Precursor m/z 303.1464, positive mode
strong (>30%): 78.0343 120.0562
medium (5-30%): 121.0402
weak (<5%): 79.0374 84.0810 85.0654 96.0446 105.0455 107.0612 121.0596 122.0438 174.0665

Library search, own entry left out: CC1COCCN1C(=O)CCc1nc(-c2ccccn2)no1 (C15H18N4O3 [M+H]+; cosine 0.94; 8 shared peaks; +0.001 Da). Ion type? [M+H]+. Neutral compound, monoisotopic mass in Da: 302.1379. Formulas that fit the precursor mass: C9H24Cl2N6O (+0.9 ppm), C15H18N4O3 (+4.1 ppm), C7H23ClN8OS (-4.2 ppm), C13H20F2N4S (+4.8 ppm), C20H18N2O (-9.2 ppm); 32 CHNOPSFCl formulas within 10 ppm. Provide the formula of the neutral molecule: C15H18N4O3. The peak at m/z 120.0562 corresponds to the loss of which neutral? C9H13NO3. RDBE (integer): 9. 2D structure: O=C(CCc1nc(-c2ccccn2)no1)NCC1CCCO1. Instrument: Bruker timsTOF Pro 2. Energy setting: 60 eV. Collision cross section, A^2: 164.5.
